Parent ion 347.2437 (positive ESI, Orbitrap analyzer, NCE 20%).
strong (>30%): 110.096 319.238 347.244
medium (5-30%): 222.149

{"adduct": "[M+H]+", "formula": "C19H30N4O2", "fragments": "222.149 C13H20NO2+; 110.096 C7H12N+", "smiles": "N1(C(=O)C2CCOCC2)C2CCC1CC(n1cc(C(C)(C)C)nn1)C2"}
